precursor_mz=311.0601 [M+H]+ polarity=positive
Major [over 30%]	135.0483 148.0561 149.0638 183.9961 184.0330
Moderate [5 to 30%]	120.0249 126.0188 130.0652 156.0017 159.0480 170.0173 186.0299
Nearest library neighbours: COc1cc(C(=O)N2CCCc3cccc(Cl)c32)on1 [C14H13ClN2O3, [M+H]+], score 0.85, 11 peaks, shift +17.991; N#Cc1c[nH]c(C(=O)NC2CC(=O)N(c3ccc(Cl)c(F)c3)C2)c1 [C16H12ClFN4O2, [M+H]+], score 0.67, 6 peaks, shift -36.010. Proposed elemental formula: C14H12ClFN2O3. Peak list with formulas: 184.0330 C9H8ClFN+, 183.9961 C8H4ClFNO+, 149.0638 C9H8FN+, 148.0561 C9H7FN+, 135.0483 C8H6FN+. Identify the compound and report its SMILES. N1(C(=O)c2cc(OC)no2)CCCc2cc(Cl)cc(F)c21. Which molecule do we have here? 6-chloro-8-fluoro-1-(3-methoxy-1,2-oxazole-5-carbonyl)-1,2,3,4-tetrahydroquinoline. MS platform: Bruker timsTOF Pro 2. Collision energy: 60 eV. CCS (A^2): 164.6.
